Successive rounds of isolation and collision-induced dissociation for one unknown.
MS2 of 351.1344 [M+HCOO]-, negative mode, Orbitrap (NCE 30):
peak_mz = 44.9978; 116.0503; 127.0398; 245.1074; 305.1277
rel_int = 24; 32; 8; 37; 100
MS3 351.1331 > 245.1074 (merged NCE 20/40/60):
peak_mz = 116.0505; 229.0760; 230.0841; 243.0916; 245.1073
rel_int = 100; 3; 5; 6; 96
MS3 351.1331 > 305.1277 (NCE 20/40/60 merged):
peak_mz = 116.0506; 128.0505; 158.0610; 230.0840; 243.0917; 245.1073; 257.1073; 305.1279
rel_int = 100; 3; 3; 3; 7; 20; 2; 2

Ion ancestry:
C20H19N2O4- -(C3H6O4)-> C17H13N2-
C20H19N2O4- -(CH2O2)-> C19H17N2O2-
- Write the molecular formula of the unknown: C19H18N2O2
- Which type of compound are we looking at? Indoles
- SMILES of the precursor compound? OCC(O)C(c1c[nH]c2ccccc12)c1c[nH]c2ccccc12
- Compound: Fusarindole B
